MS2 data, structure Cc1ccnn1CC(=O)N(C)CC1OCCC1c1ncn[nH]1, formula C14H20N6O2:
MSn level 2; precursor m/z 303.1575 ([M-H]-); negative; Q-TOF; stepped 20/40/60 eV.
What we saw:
94.0413 6 C4H4N3-
108.0572 8 C5H6N3-
120.0560 3 C6H6N3-
121.0582 4
151.0986 5 C7H11N4-
163.0987 3 C8H11N4-
181.1095 100 C8H13N4O-
303.1581 19 C14H19N6O2-
CCS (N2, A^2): 171.2
